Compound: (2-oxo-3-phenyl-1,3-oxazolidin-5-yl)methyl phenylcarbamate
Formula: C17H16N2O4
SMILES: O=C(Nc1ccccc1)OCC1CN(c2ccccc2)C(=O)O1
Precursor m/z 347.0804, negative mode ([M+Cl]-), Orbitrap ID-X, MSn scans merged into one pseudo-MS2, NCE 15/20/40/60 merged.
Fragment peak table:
44.998	23	CHO2-
92.051	25	C6H6N-
106.066	26	C7H8N-
116.051	13	C8H6N-
118.066	100	C8H8N-
223.123	25	C15H15N2-
267.113	6	C16H15N2O2-
